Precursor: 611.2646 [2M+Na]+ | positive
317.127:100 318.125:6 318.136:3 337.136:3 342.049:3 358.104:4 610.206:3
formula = C15H19FN2O3
fragments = 317.127 C15H19FN2NaO3+
instrument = Bruker timsTOF Pro 2
collision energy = 20/40/60 eV combined
ccs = 235.2
